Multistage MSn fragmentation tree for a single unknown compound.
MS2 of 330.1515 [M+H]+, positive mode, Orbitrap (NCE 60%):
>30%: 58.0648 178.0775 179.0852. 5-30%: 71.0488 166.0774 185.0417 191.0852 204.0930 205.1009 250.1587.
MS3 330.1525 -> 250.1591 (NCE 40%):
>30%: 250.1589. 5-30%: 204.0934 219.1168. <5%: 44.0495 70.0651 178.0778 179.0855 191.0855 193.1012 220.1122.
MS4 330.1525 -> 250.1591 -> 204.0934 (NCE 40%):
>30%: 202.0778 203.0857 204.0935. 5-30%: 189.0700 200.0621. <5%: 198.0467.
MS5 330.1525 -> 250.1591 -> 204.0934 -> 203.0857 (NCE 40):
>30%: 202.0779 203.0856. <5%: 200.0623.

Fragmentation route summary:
C19H24NO2S+ -(CH4O2S)-> C18H20N+ -(C2H8N)-> C16H12+ -(H)-> C16H11+
{"formula": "C19H23NO2S", "smiles": "CN(C)CCCC1c2ccccc2-c2ccccc2CS1(=O)=O"}
